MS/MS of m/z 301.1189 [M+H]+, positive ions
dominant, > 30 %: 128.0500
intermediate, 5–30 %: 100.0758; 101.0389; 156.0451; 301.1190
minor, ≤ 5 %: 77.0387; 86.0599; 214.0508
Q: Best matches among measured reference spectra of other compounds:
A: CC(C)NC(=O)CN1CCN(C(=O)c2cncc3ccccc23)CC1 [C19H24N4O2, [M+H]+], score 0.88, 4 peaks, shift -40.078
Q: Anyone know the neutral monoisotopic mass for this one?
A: 300.1110
Q: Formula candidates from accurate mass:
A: C13H17FN2O5 (-1.8 ppm), C16H16N2O4 (+2.1 ppm), C10H18F2N2O6 (-5.6 ppm), C16H17ClN4 (-8.5 ppm), C9H21FN4O2S2 (+8.8 ppm); 42 CHNOPSFCl formulas within 10 ppm
Q: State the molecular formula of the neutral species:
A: C16H16N2O4
Q: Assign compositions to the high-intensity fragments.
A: 156.0451 C10H6NO+, 128.0500 C9H6N+, 100.0758 C5H10NO+
Q: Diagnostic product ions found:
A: 100.0758 = methylene-morpholinium; 77.0387 = phenyl
Q: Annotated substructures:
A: ester; amide; benzene ring; pyridine; morpholine
Q: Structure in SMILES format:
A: O=C(OCC(=O)N1CCOCC1)c1ccc2ccccc2n1
Q: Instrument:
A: Bruker timsTOF Pro 2
Q: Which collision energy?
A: 20/40/60 eV combined
Q: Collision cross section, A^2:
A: 166.5
